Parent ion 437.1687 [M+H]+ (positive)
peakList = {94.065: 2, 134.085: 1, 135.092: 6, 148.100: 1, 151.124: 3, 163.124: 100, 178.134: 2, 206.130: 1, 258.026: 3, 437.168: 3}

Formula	C20H28N4O3S2
Fragments	163.124 C10H15N2+; 151.124 C9H15N2+; 135.092 C8H11N2+
Smiles	CCN(CC)c1ccc(CNC(=O)c2sccc2S(=O)(=O)N2CCCCC2)cn1
Name	N-{[6-(diethylamino)pyridin-3-yl]methyl}-3-(piperidine-1-sulfonyl)thiophene-2-carboxamide
Instrument	Bruker timsTOF Pro 2
Collision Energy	40 eV
Ccs	204.0
